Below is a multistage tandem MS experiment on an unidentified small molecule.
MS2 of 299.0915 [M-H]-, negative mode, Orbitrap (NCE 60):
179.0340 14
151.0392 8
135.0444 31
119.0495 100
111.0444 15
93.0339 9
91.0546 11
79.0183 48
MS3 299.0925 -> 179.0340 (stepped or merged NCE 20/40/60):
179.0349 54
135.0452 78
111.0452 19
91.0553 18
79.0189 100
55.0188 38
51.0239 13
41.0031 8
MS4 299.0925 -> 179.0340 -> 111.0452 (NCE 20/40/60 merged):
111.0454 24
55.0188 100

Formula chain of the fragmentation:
C17H15O5- -(C8H8O)-> C9H7O4- -(C3O2)-> C6H7O2-
1. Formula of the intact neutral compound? C17H16O5
2. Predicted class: Flavonoids / Flavans
3. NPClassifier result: Shikimates and Phenylpropanoids; Flavonoids
4. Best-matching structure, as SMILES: Cc1c(O)c(C)c2c(c1O)C(=O)CC(c1ccc(O)cc1)O2
5. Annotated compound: Farrerol
